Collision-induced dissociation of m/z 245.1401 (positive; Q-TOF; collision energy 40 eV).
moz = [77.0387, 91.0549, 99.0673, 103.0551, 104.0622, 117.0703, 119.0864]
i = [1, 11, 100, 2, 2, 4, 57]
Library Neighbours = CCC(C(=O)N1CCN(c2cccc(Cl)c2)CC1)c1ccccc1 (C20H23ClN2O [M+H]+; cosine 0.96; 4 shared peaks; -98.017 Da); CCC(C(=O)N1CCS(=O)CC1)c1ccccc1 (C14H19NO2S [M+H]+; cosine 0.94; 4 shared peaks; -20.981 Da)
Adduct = [M+H]+
Candidate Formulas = C5H18ClFN8 (+0.5 ppm), C13H16N4O (+1.7 ppm), C12H20O5 (+7.2 ppm); 9 CHNOPSFCl formulas within 10 ppm
Formula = C13H16N4O
Fragments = 119.0864 C9H11+, 117.0703 C9H9+, 99.0673 C3H7N4+, 91.0549 C7H7+
Diagnostic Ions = 91.0549 = benzyl/tropylium
Name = 2-(2,5-dimethylphenyl)-N-(4-methyl-4H-1,2,4-triazol-3-yl)acetamide
Smiles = c1(CC(=O)Nc2nncn2C)cc(C)ccc1C
